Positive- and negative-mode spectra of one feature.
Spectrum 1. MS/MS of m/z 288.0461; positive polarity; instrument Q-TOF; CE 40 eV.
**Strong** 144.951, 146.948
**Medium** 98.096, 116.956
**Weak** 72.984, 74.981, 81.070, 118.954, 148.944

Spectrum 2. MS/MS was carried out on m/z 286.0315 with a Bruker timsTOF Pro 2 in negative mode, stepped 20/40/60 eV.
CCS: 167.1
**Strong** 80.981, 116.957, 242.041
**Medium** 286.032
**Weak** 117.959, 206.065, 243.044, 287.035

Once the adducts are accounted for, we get 287.0388 from 288.0461 as [M+H]+, 287.0388 from 286.0315 as [M-H]-.
Which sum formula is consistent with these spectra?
C12H14ClNO3S
Main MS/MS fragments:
from the [M+H]+ precursor, 144.951 C5H2ClOS+; 116.956 C4H2ClS+; 98.096 C6H12N+
Elucidated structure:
N1(C(=O)c2ccc(Cl)s2)CC(C(=O)O)CCC1C
Compound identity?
1-(5-chlorothiophene-2-carbonyl)-6-methylpiperidine-3-carboxylic acid
